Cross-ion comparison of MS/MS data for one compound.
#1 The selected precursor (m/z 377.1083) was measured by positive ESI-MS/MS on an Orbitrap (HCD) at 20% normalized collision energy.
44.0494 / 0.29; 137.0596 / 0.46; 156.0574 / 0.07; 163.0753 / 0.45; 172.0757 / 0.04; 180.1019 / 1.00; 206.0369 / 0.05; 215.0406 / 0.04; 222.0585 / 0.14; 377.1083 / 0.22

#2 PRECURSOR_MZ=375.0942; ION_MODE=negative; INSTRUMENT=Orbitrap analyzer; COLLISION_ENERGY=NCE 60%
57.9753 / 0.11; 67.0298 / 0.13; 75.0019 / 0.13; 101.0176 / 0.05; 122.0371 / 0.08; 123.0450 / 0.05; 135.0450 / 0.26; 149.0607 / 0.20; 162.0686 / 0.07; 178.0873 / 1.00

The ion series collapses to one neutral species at 376.1010 from 377.1083 as [M+H]+, 376.1015 from 375.0942 as [M-H]-.
{"formula": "C19H21ClN2O2S", "fragments": "from the [M-H]- precursor, 178.0873 C10H12NO2-, 149.0607 C9H9O2-, 135.0450 C8H7O2-, 75.0019 CH3N2S-, 57.9753 CNS-", "smiles": "c12cc(O)c(O)cc1CN(C(=S)NCCc1ccc(Cl)cc1)CCC2", "name": "TO0A0464"}
